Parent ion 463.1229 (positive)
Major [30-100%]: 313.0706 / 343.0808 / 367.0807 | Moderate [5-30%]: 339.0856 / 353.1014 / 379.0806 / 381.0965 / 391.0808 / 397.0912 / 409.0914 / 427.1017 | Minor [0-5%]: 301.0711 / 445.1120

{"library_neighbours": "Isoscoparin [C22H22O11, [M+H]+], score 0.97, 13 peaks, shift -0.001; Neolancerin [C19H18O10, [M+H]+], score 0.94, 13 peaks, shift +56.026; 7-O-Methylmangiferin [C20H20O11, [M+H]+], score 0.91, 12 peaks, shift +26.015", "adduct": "[M+H]+", "formula": "C22H22O11", "fragments": "427.1017 C22H19O9+; 409.0914 C22H17O8+; 367.0807 C20H15O7+; 343.0808 C18H15O7+; 313.0706 C17H13O6+", "class": "Phenylpropanoids and polyketides > Flavonoids", "np_class": "Shikimates and Phenylpropanoids / Flavonoids", "smiles": "COc1cc2oc(-c3ccc(O)c(O)c3)cc(=O)c2c(O)c1C1OC(CO)C(O)C(O)C1O", "name": "Swertiajaponin", "reported_from": "Swertia japonica, Swertia leducii, Knautia montana and 4 more", "instrument": "Orbitrap ID-X", "collision_energy": "30% (normalized)"}
